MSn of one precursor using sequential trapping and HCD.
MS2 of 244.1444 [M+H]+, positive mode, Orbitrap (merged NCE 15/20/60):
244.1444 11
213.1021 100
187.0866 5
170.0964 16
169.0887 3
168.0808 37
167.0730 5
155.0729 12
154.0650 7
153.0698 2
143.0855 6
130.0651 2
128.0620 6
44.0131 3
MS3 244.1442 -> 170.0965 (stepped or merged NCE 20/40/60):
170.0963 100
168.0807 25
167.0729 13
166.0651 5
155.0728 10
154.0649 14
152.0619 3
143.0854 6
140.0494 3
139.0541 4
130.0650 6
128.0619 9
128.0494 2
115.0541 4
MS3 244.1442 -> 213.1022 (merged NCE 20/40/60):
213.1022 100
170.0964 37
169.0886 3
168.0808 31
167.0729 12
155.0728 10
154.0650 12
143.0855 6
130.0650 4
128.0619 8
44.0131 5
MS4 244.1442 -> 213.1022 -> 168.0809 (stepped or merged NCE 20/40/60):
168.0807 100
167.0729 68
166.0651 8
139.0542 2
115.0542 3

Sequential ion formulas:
C14H18N3O+ -(C2H6N2O)-> C12H12N+
C14H18N3O+ -(CH5N)-> C13H13N2O+ -(CH3NO)-> C12H10N+
FORMULA	C14H17N3O
SMILES	CNC1CCc2[nH]c3ccc(C(N)=O)cc3c2C1
NAME	Frovatriptan
